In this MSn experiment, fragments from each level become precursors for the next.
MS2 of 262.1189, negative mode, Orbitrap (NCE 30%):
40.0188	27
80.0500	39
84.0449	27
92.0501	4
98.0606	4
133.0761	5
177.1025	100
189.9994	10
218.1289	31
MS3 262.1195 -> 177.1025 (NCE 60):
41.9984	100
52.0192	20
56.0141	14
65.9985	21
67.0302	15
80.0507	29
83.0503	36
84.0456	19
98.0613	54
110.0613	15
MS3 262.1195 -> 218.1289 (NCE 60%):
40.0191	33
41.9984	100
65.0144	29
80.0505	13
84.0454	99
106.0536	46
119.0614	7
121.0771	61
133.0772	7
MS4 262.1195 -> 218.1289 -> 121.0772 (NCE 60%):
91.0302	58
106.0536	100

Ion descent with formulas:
C13H16N3O3- -(CO2)-> C12H16N3O- -(C5H7NO)-> C7H9N2-
Precursor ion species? [M-H]-
Formula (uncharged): C13H17N3O3
What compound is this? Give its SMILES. C1CC1C(=O)N1CCC(c2cc(C(=O)O)n[nH]2)CC1
